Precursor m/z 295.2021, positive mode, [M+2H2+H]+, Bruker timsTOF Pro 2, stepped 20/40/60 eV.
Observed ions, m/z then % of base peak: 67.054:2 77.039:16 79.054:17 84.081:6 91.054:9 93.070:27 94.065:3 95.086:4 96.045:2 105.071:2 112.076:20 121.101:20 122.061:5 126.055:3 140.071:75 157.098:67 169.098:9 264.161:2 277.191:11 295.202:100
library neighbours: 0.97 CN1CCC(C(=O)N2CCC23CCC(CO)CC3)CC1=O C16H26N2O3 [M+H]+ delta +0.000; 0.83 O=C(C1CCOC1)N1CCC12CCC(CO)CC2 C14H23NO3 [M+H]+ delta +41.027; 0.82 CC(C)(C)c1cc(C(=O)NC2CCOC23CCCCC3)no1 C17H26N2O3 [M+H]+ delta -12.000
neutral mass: 290.1630
formula: C16H22N2O3
fragments: 277.191 C16H25N2O2+, 157.098 C7H13N2O2+, 140.071 C7H10NO2+, 121.101 C9H13+, 112.076 C6H10NO+, 93.070 C7H9+, 79.054 C6H7+, 77.039 C6H5+
diagnostic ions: 91.054 = benzyl/tropylium; 77.039 = phenyl
smiles: O=C1OCCN1CCCN1CCCC1c1ccc(O)cc1
